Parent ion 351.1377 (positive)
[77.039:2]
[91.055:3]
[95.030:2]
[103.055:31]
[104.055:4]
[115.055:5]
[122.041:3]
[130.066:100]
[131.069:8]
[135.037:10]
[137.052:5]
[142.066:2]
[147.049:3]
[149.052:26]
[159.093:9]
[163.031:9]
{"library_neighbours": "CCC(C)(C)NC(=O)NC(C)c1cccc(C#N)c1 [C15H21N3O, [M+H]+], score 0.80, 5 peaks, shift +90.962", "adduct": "[M+H]+", "neutral_mass": "350.1291", "formula": "C18H15FN6O", "fragments": "163.031 C8H4FN2O+, 149.052 C8H6FN2+, 137.052 C7H6FN2+, 135.037 C7H4FN2+", "rdbe": "14", "smiles": "Fc1ccccc1-c1noc(Cn2nnnc2CCc2ccccc2)n1", "instrument": "Bruker timsTOF Pro 2", "collision_energy": "40 eV", "ccs": "181.7"}
